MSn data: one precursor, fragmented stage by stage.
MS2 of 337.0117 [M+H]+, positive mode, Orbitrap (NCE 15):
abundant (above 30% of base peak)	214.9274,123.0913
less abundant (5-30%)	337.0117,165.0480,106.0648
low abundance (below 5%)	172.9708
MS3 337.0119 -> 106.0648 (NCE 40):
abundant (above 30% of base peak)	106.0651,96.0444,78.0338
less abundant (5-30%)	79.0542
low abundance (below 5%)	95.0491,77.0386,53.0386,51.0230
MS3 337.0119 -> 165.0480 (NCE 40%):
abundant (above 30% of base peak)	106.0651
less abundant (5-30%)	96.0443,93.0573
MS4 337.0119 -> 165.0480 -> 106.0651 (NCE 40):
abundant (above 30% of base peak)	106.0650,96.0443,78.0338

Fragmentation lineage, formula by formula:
C13H14BrN4S+ -(C6H6BrN3S)-> C7H8N+
C13H14BrN4S+ -(C5H5BrN2)-> C8H9N2S+ -(CHNS)-> C7H8N+
Question: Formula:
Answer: C13H13BrN4S
Question: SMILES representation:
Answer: n1cc(Br)ccc1NC(S)=NCCc1ccccn1
